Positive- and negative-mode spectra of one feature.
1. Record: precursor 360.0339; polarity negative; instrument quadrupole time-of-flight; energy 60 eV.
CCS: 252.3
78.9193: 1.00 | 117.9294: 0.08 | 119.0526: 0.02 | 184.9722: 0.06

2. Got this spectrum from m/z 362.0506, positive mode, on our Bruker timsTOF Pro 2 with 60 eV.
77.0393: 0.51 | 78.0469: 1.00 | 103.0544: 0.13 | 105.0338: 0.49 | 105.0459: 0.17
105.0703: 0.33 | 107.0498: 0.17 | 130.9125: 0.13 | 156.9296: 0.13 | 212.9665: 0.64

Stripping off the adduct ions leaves 361.0412 from 360.0339 as [M-H]-, 361.0433 from 362.0506 as [M+H]+.
Q: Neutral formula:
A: C16H16BrN3O2
Q: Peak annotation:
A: from the [M-H]- precursor, 184.9722 C6H6BrN2-; 78.9193 Br-
Q: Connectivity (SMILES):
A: O=C(NCC1Cc2ccccc2O1)c1[nH]nc(C2CC2)c1Br
